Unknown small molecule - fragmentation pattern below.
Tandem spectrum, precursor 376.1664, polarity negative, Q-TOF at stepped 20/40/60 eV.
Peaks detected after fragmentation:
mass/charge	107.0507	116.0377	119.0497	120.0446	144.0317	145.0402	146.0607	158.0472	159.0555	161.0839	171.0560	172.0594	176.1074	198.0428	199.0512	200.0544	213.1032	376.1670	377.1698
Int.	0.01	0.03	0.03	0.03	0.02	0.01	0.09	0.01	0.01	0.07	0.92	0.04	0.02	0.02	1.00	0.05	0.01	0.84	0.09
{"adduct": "[M-H]-", "formula": "C22H23N3O3", "smiles": "C=CCN(Cc1ccc(OC)cc1)C(=O)CCc1nc2ccccc2c(=O)[nH]1", "name": "N-[(4-methoxyphenyl)methyl]-3-(4-oxo-3,4-dihydroquinazolin-2-yl)-N-(prop-2-en-1-yl)propanamide"}
